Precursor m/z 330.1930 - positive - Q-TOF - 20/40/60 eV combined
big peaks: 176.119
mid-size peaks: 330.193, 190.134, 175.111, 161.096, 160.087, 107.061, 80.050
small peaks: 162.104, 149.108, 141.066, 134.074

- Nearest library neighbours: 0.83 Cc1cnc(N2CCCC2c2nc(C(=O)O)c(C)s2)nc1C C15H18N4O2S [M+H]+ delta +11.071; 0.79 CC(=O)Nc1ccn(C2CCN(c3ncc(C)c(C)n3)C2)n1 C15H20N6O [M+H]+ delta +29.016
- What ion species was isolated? [M+H]+
- Formula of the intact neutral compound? C17H23N5O2
- Precursor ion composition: C17H24N5O2+
- Major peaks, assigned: 190.134 C11H16N3+; 176.119 C10H14N3+; 160.087 C9H10N3+; 107.061 C6H7N2+
- Connectivity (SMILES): CC(C)c1ncc2c(n1)CN(Cc1cc(=O)n(C)c(=O)n1C)CC2
